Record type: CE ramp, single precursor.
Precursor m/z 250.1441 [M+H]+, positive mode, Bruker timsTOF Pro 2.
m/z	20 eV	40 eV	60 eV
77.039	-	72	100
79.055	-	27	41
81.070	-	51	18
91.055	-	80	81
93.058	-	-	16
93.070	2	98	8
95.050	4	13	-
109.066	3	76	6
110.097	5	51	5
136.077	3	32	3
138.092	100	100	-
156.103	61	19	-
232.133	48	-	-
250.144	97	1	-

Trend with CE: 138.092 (C8H12NO+) dominant early, 77.039 (C6H5+) dominant late.
{"fragments": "232.133 C14H18NO2+; 156.103 C8H14NO2+; 138.092 C8H12NO+; 136.077 C8H10NO+; 110.097 C7H12N+; 109.066 C7H9O+; 95.050 C6H7O+; 93.070 C7H9+", "formula": "C14H19NO3", "smiles": "O=C(O)C1CC12CCN(C(=O)C1CC=CC1)CC2"}
